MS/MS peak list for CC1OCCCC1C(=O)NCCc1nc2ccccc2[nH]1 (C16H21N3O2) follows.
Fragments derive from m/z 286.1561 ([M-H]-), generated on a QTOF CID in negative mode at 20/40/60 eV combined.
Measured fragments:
130.054 19
131.062 78
143.062 6
160.088 43
286.156 100
Ion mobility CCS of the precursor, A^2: 171.0
